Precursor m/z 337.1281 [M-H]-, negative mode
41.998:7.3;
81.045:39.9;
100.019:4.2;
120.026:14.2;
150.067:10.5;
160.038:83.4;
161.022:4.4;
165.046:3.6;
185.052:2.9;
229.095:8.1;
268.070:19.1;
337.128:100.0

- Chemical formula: C16H17F3N4O
- Best-matching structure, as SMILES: Cc1ncc(C(=O)N2CCN(c3cccc(C(F)(F)F)c3)CC2)[nH]1
- MS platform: Orbitrap ID-X, MSn scans merged into one pseudo-MS2
- CE: merged NCE 20/40/45/60
